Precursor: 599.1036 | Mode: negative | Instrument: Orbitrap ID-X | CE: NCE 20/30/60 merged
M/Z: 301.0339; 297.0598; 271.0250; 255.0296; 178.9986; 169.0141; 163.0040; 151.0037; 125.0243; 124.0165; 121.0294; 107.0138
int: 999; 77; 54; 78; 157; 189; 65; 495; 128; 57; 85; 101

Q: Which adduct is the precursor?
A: [M-H]-
Q: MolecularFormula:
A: C28H24O15
Q: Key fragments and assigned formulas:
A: 301.0339 C15H9O7-, 178.9986 C8H3O5-, 169.0141 C7H5O5-, 151.0037 C7H3O4-, 125.0243 C6H5O3-
Q: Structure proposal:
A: CC1OC(Oc2c(-c3ccc(O)c(O)c3)oc3cc(O)cc(O)c3c2=O)C(O)C(OC(=O)c2cc(O)c(O)c(O)c2)C1O
Q: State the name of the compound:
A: 3''-Galloylquercitrin
